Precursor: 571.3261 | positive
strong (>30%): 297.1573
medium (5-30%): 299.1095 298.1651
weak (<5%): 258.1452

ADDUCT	[2M+Na]+
NEUTRAL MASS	274.1681
FORMULA	C16H22N2O2
PRECURSOR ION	C32H44N4NaO4+
INSTRUMENT	Bruker timsTOF Pro 2
COLLISION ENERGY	40 eV
CCS	236.2
